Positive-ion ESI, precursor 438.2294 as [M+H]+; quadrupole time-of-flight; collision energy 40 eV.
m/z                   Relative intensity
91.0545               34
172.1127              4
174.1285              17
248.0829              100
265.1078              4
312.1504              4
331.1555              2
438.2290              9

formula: C27H27N5O
name: N-(1-benzylpiperidin-4-yl)-1-phenyl-3-(pyridin-3-yl)-1H-pyrazole-4-carboxamide
smiles: c1ccccc1CN1CCC(NC(=O)c2cn(-c3ccccc3)nc2-c2cccnc2)CC1
